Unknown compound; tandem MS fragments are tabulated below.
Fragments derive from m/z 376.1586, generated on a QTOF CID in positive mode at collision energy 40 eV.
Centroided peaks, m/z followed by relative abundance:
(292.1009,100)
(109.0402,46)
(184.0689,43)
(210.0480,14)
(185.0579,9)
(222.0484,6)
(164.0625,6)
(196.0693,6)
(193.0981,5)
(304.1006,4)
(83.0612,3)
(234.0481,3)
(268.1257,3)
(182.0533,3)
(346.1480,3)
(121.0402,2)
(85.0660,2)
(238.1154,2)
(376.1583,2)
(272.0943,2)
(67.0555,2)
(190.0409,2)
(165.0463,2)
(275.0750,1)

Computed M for [M+H]+: 376.1586 - 1.0073 = 375.1513
Within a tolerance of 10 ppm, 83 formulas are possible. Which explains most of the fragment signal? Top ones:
C20H23ClFN3O -0.1 ppm, 100%
C19H23FN3O2P +0.4 ppm, 100%
C18H19F2N5O2 +1.7 ppm, 100%
C12H21N7O7 +2.9 ppm, 94%
C15H26ClN5O2S +4.7 ppm, 98%
Candidate C18H19F2N5O2 preferred (+1.7 ppm, RDBE 11); candidates such as C20H23ClFN3O achieve the same coverage only with more heteroatom kinds.
MS2 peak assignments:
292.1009 C13H12F2N5O+, loss of C5H8O
210.0480 C9H6F2N3O+, loss of C9H14N2O
193.0981 C10H13N2O2+, loss of C8H7F2N3
184.0689 C8H8F2N3+, loss of C10H12N2O2
109.0402 C5H5N2O+, loss of C13H15F2N3O
Parts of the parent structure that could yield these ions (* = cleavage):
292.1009 *n1ncc(C(=O)Nc2ccc3[nH]c(C(F)F)nc3c2)c1C
210.0480 *C(=O)Nc1ccc2[nH]c(C(F)F)nc2c1
193.0981 *C(=O)c1cnn(C2CCOCC2)c1C
184.0689 *Nc1ccc2[nH]c(C(F)F)nc2c1
Note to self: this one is Cc1c(C(=O)Nc2ccc3[nH]c(C(F)F)nc3c2)cnn1C1CCOCC1, C18H19F2N5O2.
